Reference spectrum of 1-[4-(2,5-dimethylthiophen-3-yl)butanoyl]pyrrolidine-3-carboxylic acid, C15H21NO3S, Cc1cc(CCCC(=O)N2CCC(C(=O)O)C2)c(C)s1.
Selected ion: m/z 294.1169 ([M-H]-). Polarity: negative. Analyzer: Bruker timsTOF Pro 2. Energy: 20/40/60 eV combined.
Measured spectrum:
strong (>30%): 114.0552 250.1272 294.1166
medium (5-30%): 196.0812
weak (<5%): 153.0747
CCS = 173.2
